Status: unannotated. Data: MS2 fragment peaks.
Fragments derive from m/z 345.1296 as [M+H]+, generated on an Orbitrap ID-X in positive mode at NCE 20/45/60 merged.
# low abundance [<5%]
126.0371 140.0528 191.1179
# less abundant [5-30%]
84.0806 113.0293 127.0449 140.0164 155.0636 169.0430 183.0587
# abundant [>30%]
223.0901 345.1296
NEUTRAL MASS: 344.1228
PRECURSOR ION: C15H25N2O3S2+
FRAGMENTS: 223.0901 C11H15N2OS+; 183.0587 C8H11N2OS+; 169.0430 C7H9N2OS+; 155.0636 C7H11N2S+; 140.0164 C6H6NOS+; 127.0449 C6H9NS+; 113.0293 C5H7NS+; 84.0806 C5H10N+
DIAGNOSTIC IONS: 84.0806 = tetrahydropyridinium (piperidine type)
FORMULA: C15H24N2O3S2
RDBE: 5
GROUPS: amide; piperidine; thiazole
SMILES: Cc1nc(C)c(C(=O)N2CCC(S(=O)(=O)CC(C)C)CC2)s1
